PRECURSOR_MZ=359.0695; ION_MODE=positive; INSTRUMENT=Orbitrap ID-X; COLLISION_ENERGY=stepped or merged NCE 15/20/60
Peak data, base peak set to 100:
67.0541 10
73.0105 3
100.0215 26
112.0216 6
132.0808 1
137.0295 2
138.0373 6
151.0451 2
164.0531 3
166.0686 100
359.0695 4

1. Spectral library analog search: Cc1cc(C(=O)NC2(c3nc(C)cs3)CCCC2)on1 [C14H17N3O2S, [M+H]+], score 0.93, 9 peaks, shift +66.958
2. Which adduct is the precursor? [M+H]+
3. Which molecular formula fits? C15H16F2N2O2S2
4. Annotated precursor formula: C15H17F2N2O2S2+
5. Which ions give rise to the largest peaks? 166.0686 C9H12NS+; 100.0215 C4H6NS+; 67.0541 C5H7+
6. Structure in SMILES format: Cc1csc(C2(NS(=O)(=O)c3c(F)cccc3F)CCCC2)n1
